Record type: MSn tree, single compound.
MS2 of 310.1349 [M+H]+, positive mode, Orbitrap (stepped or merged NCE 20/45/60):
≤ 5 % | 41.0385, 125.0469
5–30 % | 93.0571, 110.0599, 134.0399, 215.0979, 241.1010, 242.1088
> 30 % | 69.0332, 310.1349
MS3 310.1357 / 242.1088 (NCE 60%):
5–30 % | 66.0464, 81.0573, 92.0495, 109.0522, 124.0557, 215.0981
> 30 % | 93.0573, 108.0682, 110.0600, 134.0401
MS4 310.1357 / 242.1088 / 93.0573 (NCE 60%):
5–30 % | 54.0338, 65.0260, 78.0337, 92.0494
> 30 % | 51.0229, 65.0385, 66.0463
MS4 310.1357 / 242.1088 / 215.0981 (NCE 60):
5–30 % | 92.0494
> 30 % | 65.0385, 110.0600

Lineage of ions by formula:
C18H17FN3O+, minus C4H4O gives C14H13FN3+, minus CHN gives C13H12FN2+
{"formula": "C18H16FN3O", "class": "Organoheterocyclic compounds > Azoles > Imidazoles", "smiles": "c1(F)ccc(-c2nc3cc(C)ccn3c2NC(=O)C2CC2)cc1"}
